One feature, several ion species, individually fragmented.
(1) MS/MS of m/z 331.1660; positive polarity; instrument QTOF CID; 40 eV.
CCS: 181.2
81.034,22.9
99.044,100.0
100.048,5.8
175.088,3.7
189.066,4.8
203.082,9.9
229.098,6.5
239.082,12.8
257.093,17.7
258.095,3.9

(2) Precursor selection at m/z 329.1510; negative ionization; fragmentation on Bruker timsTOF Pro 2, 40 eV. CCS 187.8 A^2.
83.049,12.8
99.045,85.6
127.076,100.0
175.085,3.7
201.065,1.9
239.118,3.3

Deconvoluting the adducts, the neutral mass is 330.1587 from 331.1660 as [M+H]+; 330.1583 from 329.1510 as [M-H]-.
Question: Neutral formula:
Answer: C18H22N2O4
Question: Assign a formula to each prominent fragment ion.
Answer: from the [M-H]- precursor, 239.118 C15H15N2O-; 127.076 C7H11O2-; 99.045 C5H7O2-; 83.049 C5H7O-
Question: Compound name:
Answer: ethyl 1-{[3-(2-oxopyrrolidin-1-yl)phenyl]carbamoyl}cyclobutane-1-carboxylate
Question: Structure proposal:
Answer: C1CCC1(C(=O)Nc1cccc(N2CCCC2=O)c1)C(=O)OCC
